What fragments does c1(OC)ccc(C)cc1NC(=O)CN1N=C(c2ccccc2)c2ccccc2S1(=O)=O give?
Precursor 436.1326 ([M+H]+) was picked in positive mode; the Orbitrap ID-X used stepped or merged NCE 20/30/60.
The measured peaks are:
```
135.0677 : 13.6 "C8H9NO+"
138.0911 : 8.1 "C8H12NO+"
150.0911 : 53.6 "C9H12NO+"
179.0729 : 13.9
180.0806 : 24.1 "C13H10N+"
192.0680 : 38.9
205.0759 : 24.6 "C14H9N2+"
206.0837 : 14.3
207.0914 : 35.4 "C14H11N2+"
225.0480 : 5.2 "C13H9N2S+"
271.0536 : 100.0 "C14H11N2O2S+"
436.1328 : 23.8 "C23H22N3O4S+"
```
